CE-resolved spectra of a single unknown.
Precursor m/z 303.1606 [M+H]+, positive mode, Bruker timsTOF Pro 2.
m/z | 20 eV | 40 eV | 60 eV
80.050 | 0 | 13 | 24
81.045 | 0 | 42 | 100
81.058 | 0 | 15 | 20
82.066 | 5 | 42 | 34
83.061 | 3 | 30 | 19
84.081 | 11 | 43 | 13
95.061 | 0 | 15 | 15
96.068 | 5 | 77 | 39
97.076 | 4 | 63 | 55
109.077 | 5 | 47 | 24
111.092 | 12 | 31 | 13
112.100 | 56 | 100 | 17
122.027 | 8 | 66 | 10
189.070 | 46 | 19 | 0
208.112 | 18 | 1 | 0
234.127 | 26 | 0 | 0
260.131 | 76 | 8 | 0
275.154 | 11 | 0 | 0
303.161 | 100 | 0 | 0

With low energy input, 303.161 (C11H23N6O2S+) is the prominent product ion; with high energy input, 81.045 (C4H5N2+) is.
1. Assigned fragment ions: 234.127 C9H20N3O2S+, 208.112 C7H18N3O2S+, 189.070 C7H13N2O2S+, 122.027 C3H8NO2S+, 112.100 C6H12N2+, 111.092 C6H11N2+, 109.077 C6H9N2+, 97.076 C5H9N2+
2. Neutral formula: C11H22N6O2S
3. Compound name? N-{2-[(3R,4S)-3-(dimethylamino)-4-(1H-1,2,3-triazol-1-yl)pyrrolidin-1-yl]ethyl}methanesulfonamide
4. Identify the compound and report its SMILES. CN(C)C1CN(CCNS(C)(=O)=O)CC1n1ccnn1
